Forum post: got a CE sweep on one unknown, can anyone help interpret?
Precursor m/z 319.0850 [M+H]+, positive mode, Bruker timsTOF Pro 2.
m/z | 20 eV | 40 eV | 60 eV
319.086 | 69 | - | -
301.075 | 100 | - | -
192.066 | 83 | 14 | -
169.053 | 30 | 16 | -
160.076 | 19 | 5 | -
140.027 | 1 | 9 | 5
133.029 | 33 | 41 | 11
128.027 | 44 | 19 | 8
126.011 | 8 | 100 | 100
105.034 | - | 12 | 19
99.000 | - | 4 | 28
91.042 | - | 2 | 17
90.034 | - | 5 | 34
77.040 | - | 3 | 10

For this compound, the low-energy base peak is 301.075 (C16H14ClN2O2+) and the high-energy base peak is 126.011 (C6H5ClN+).
Q: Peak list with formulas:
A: 301.075 C16H14ClN2O2+, 192.066 C10H10NO3+, 169.053 C8H10ClN2+, 160.076 C10H10NO+, 133.029 C8H5O2+, 128.027 C6H7ClN+, 126.011 C6H5ClN+, 105.034 C7H5O+
Q: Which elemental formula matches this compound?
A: C16H15ClN2O3
Q: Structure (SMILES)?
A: C1COc2c(cccc2C(=O)O)CN1Cc1cncc(Cl)c1
